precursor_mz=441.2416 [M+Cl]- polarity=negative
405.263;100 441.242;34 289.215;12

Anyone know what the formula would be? C24H38O5. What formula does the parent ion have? C24H38ClO5-. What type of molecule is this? Steroids and steroid derivatives / Bile acids, alcohols and derivatives. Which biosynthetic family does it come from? Terpenoids / Steroids / Cholane steroids. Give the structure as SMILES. CC(CCC(=O)O)C1CCC2C3C(O)CC4CC(=O)CCC4(C)C3CC(O)C12C. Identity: 7 alpha,12alpha-Dihydroxy-3-ketocholanic acid. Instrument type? Orbitrap ID-X. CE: NCE 20/30/60 merged.
